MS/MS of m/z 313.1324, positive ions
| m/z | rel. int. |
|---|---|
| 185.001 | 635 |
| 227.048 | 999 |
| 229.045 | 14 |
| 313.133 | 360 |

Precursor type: [M+H]+. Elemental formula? C15H21ClN2O3. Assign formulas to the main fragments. 227.048 C11H12ClO3+; 185.001 C8H6ClO3+. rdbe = 6. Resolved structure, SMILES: CCCOc1c(Cl)cc(C(=O)N2CCC(N)C2)cc1OC. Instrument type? Bruker timsTOF Pro 2. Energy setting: 20 eV. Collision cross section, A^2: 177.3.
